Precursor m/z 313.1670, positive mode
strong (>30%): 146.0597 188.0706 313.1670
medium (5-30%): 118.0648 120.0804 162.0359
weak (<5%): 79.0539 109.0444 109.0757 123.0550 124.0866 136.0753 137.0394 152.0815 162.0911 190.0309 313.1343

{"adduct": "[M+H]+", "candidate_formulas": "C14H21FN4O3 (-0.1 ppm), C14H29FO2S2 (+1.4 ppm), C8H22FN8O2P (+3.2 ppm), C17H20N4O2 (+3.5 ppm), C9H25ClN8S (-4.5 ppm); 14 CHNOPSFCl formulas within 5 ppm", "formula": "C17H20N4O2", "precursor_ion": "C17H21N4O2+", "rdbe": "10", "groups": "amide, benzene ring, pyrazole", "smiles": "C(C)c1nn(C)cc1NC(=O)c1ccc2c(c1)CCN2C(C)=O", "instrument": "Orbitrap ID-X", "collision_energy": "stepped or merged NCE 20/30/45/60"}
